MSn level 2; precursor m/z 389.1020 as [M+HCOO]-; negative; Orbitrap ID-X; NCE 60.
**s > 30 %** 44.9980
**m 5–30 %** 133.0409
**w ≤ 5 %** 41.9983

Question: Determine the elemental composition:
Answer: C17H17ClN4O2
Question: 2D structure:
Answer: c1(CNC(=O)NCCn2cc(-c3ccoc3)cn2)ccc(Cl)cc1
